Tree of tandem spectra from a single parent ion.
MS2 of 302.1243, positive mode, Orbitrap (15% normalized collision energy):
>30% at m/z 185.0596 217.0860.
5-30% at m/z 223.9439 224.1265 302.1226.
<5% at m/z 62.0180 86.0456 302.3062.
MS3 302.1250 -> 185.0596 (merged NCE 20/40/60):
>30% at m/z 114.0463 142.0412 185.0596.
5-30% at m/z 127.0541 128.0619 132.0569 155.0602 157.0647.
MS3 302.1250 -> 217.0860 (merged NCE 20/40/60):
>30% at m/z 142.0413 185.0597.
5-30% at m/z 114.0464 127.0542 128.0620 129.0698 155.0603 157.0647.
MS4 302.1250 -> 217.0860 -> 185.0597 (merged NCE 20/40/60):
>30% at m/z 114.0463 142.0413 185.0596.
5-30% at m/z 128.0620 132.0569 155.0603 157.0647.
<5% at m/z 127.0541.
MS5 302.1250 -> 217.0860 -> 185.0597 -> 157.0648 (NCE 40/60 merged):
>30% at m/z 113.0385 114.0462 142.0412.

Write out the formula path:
C14H16N5O3+ -(C2H7N5O)-> C12H9O2+
C14H16N5O3+ -(CH3N5)-> C13H13O3+ -(CH4O)-> C12H9O2+ -(CO)-> C11H9O+
Q: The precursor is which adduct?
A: [M+H]+
Q: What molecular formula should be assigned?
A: C14H15N5O3
Q: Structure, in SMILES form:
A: COC(=O)C1=C(C)Nc2nnnn2C1c1cccc(OC)c1
